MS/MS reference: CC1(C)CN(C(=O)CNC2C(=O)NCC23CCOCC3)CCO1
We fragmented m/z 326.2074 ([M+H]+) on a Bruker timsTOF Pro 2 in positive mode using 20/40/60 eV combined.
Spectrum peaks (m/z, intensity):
+, below 5%	155.1177 [C8H15N2O+] / 98.0967 [C6H12N+] / 79.0543 [C6H7+] / 128.1076 [C7H14NO+]
++, 5-30%	269.1858 [C14H25N2O3+] / 108.0811 [C7H10N+] / 116.1076 [C6H14NO+] / 111.0683 [C6H9NO+] / 82.0654 [C5H8N+]
+++, above 30% of base peak	326.2081 [C16H28N3O4+] / 126.0919 [C7H12NO+] / 183.1132 [C9H15N2O2+]
Ion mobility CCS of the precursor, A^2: 180.3
